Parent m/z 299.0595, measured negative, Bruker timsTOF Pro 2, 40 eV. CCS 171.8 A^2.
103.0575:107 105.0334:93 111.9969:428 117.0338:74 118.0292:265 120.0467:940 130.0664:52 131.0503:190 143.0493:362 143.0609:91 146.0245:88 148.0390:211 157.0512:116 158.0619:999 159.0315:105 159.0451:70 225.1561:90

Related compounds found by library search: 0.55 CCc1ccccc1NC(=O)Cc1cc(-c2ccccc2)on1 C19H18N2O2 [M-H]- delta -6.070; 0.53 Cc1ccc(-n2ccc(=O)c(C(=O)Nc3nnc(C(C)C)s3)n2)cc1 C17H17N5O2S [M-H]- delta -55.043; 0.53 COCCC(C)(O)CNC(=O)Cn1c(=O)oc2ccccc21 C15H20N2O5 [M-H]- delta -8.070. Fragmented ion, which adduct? [M-H]-. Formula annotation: C16H13ClN2O2. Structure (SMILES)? C(=O)(NCc1cccc(OCC#C)c1)c1ccncc1Cl.
